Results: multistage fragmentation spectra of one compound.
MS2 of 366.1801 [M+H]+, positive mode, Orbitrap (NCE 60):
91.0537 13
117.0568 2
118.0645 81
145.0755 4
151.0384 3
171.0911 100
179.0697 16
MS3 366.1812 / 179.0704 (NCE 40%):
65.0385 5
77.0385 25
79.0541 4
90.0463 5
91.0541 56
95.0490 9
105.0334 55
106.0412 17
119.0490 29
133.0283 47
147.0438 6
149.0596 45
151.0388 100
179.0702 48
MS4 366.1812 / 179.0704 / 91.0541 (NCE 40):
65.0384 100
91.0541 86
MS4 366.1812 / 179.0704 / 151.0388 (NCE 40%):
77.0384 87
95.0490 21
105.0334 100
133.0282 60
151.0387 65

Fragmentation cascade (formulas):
C21H24N3O3+, minus C11H13N3 gives C10H11O3+, minus C3H4O3 gives C7H7+
C21H24N3O3+, minus C11H13N3 gives C10H11O3+, minus C2H4 gives C8H7O3+
Give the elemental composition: C21H23N3O3. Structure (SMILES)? COC(=O)c1cc(CNC(C)c2ncc(-c3ccccc3)[nH]2)ccc1OC.
